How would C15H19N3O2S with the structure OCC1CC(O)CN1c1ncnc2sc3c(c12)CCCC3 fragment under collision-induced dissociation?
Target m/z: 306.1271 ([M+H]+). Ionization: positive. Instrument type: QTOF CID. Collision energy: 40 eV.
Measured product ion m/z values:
204.0597; 11 (C10H10N3S+)
206.0755; 21 (C10H12N3S+)
207.0608; 26
218.0758; 29 (C11H12N3S+)
221.0753; 10
230.0760; 14 (C12H12N3S+)
231.0616; 77 (C12H11N2OS+)
232.0912; 17 (C12H14N3S+)
244.0913; 25 (C13H14N3S+)
248.0861; 72 (C12H14N3OS+)
288.1171; 18 (C15H18N3OS+)
306.1281; 100 (C15H20N3O2S+)
